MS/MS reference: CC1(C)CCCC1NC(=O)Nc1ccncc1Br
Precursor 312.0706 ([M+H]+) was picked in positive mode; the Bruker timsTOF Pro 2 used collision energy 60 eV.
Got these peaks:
67.042	8
93.045	55
94.053	95
172.971	100
Collision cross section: 170.8
